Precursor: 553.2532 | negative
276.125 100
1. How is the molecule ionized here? [2M-H]-
2. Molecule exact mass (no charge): 277.1314
3. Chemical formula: C15H19NO4
4. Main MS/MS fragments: 276.125 C15H18NO4-
5. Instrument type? Bruker timsTOF Pro 2
6. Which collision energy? 20 eV
7. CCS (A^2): 231.6
